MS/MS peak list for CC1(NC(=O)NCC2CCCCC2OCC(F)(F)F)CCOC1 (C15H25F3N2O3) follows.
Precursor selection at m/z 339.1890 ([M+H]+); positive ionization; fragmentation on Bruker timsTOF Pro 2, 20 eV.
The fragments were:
85.065 / 13; 102.092 / 100; 112.112 / 5; 212.126 / 30; 239.176 / 13; 339.190 / 97
CCS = 173.1
